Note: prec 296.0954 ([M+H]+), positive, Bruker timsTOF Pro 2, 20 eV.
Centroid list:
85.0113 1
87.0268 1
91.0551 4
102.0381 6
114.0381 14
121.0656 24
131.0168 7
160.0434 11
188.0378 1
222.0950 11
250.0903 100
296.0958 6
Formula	C14H17NO4S
Smiles	Cc1ccccc1OCC(=O)NC1(C(=O)O)CCSC1
Name	3-[2-(2-methylphenoxy)acetamido]thiolane-3-carboxylic acid
